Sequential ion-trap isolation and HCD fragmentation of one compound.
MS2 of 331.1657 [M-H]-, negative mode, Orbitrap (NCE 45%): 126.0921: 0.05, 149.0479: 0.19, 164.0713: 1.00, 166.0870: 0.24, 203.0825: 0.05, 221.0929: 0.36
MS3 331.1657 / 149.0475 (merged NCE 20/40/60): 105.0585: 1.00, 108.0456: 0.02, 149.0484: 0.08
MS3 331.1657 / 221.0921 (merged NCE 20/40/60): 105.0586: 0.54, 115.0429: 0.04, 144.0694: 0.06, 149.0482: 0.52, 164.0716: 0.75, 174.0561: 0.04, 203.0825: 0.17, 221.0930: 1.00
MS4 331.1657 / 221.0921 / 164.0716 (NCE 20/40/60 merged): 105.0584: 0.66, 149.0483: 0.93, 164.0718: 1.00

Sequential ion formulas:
C18H23N2O4-, minus C10H16NO2 gives C8H7NO2-
C18H23N2O4-, minus C7H10O gives C11H13N2O3-, minus C2H3NO gives C9H10NO2-
- Formula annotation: C18H24N2O4
- Please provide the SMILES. COC(=O)c1ccc(NC(=O)CNC(=O)C2CCCCC2)c(C)c1
